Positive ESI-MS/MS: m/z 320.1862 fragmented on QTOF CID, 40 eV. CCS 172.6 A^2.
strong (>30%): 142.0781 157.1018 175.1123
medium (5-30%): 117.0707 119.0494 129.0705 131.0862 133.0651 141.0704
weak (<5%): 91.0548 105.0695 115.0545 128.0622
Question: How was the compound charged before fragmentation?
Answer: [M+H]+
Question: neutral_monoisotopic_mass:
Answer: 319.1784
Question: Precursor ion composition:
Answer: C18H26NO4+
Question: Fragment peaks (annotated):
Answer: 175.1123 C12H15O+, 157.1018 C12H13+, 142.0781 C11H10+, 141.0704 C11H9+, 131.0862 C10H11+, 129.0705 C10H9+, 119.0494 C8H7O+, 91.0548 C7H7+
Question: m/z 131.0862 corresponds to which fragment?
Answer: C10H11+
Question: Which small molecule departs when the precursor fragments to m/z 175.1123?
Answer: C6H11NO3
Question: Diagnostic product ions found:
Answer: 91.0548 = benzyl/tropylium
Question: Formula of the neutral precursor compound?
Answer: C18H25NO4
Question: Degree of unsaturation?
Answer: 7
Question: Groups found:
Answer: carboxylic acid; amide; benzene ring; morpholine
Question: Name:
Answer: 4-[2-(2,2-dimethylpropyl)benzoyl]-2-methylmorpholine-2-carboxylic acid
Question: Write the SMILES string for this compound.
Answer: CC(C)(C)Cc1ccccc1C(=O)N1CCOC(C)(C(=O)O)C1
